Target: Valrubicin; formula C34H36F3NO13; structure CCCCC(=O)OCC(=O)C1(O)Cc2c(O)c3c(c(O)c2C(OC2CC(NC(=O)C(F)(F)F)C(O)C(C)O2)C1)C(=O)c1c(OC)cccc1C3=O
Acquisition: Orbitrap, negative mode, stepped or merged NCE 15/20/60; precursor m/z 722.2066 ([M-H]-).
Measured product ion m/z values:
101.0604|11 C5H9O2-
112.0013|9 C2HF3NO-
242.0638|37
292.0364|15
320.0310|11
321.0387|17
377.0650|26
479.1327|100
